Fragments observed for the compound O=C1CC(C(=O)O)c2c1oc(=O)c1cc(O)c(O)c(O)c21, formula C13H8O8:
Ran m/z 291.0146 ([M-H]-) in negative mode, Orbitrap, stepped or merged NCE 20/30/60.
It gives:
strong (>30%): 247.0241 [C12H7O6-]
medium (5-30%): 191.0348 [C10H7O4-] 291.0142 [C13H7O8-] 145.0293 173.0242 [C10H5O3-] 190.0269 [C10H6O4-] 147.0450 163.0400 [C9H7O3-]
weak (<5%): 119.0500 135.0450 219.0294 [C11H7O5-] 175.0397 [C10H7O3-]
